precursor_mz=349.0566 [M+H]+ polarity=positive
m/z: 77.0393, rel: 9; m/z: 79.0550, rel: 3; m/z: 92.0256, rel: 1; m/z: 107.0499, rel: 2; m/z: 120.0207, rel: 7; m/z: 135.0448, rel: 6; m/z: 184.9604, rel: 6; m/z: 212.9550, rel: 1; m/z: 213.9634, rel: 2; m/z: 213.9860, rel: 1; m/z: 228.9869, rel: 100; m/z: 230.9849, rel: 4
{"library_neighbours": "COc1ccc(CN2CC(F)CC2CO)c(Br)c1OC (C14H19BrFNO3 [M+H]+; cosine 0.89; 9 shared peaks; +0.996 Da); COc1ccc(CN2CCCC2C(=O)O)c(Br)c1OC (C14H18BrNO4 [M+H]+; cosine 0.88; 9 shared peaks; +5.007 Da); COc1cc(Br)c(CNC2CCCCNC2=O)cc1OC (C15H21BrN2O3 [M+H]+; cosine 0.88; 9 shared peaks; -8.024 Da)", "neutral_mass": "348.0485", "formula": "C13H18BrFN2O3", "rdbe": "5", "smiles": "COc1cc(CNC(=O)NCCCF)cc(Br)c1OC", "name": "1-[(3-bromo-4,5-dimethoxyphenyl)methyl]-3-(3-fluoropropyl)urea", "instrument": "Bruker timsTOF Pro 2", "collision_energy": "40 eV", "ccs": "169.4"}
